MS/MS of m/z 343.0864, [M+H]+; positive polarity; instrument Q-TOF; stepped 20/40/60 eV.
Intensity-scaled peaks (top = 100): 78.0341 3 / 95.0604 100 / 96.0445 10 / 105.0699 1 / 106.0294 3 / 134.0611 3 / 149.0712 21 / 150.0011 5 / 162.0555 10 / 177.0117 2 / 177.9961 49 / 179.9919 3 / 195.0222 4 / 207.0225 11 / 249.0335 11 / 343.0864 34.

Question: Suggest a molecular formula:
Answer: C16H14N4O3S
Question: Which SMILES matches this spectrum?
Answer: C(=O)(CCNC(=O)c1csc(-c2ccoc2)n1)Nc1ccncc1
